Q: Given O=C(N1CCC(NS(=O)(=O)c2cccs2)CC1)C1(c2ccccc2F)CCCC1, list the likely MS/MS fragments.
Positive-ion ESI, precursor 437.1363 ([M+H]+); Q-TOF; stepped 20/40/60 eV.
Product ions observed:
strong, > 30 %:
163.092 [C11H12F+],109.045 [C7H6F+]
medium, 5–30 %:
437.138 [C21H26FN2O3S2+],247.058
weak, ≤ 5 %:
84.081 [C5H10N+]
Ion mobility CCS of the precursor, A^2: 198.2
